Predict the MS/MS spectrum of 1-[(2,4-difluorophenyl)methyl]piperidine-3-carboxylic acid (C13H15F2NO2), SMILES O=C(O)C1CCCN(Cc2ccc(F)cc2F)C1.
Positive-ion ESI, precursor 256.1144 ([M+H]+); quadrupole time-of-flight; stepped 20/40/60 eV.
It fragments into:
[101.0204 7]; [107.0299 5]; [127.0360 100] C7H5F2+; [128.0489 6] C9H6N+; [256.1149 28] C13H16F2NO2+
